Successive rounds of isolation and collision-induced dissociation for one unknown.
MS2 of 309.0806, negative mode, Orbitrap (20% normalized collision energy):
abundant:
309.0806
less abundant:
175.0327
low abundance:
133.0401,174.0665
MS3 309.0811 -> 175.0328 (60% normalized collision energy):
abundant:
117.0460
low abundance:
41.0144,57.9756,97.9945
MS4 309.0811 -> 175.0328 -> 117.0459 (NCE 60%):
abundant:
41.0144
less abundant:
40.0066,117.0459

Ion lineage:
C16H13N4OS- -(C7H6N2O)-> C9H7N2S- -(C2H2S)-> C7H5N2-
1. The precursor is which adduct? [M-H]-
2. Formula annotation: C16H14N4OS
3. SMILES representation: c1cccc(Nc2nc(C(=O)NCc3ccncc3)cs2)c1
